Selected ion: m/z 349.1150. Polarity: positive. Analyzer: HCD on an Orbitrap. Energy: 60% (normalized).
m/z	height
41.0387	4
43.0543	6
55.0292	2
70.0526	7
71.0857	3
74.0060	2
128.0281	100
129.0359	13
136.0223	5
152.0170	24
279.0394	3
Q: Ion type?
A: [M+H]+
Q: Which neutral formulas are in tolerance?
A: C16H20N4OS2 (-0.4 ppm), C15H19ClF6 (-0.6 ppm), C11H20F3N2O5P (+4.4 ppm), C10H17ClN8O4 (+4.6 ppm); 49 CHNOPSFCl formulas within 5 ppm
Q: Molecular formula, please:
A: C16H20N4OS2
Q: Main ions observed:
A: 152.0170 C7H6NOS+; 128.0281 C4H6N3S+; 43.0543 C3H7+; 41.0387 C3H5+
Q: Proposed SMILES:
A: CC(C)CCSc1nnc(Cn2c(=O)sc3ccccc32)n1C
